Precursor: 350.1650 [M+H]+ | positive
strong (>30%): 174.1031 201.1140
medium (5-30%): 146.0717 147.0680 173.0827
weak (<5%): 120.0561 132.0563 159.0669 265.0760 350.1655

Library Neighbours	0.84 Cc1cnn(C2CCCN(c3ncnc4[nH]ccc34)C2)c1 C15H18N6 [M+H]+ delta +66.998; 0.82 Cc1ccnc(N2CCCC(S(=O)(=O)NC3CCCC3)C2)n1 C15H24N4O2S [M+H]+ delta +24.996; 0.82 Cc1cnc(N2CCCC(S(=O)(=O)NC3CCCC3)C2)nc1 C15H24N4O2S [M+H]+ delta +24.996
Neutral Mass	349.1572
Candidate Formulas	C16H23N5O2S (+1.4 ppm), C14H25FN3O4P (+3.0 ppm), C14H28N3O3PS (-3.4 ppm), C11H21F2N9S (-9.0 ppm); 52 CHNOPSFCl formulas within 10 ppm
Formula	C16H23N5O2S
Precursor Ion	C16H24N5O2S+
Smiles	O=S(=O)(NC1CCCC1)C1CCCN(c2nccn3cncc23)C1
Instrument	Bruker timsTOF Pro 2
Collision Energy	40 eV
Ccs	180.2
